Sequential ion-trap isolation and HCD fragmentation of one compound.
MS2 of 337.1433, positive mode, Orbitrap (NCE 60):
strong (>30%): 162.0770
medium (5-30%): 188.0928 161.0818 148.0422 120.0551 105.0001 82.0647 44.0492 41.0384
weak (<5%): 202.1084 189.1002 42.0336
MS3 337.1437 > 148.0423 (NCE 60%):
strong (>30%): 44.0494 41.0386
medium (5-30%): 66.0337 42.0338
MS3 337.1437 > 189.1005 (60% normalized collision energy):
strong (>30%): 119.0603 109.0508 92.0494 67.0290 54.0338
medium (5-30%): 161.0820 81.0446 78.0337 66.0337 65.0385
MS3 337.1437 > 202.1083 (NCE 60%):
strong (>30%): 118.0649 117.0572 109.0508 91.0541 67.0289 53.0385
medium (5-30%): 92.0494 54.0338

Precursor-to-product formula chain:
C14H21N6O2S+ -(C9H11N5)-> C5H10NO2S+
C14H21N6O2S+ -(C5H10NO2S)-> C9H11N5+
C14H21N6O2S+ -(C4H9NO2S)-> C10H12N5+
Precursor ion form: [M+H]+. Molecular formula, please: C14H20N6O2S. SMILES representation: Cc1cc(N2CC(CN(C)S(=O)(=O)C3CC3)C2)n2ncnc2n1.
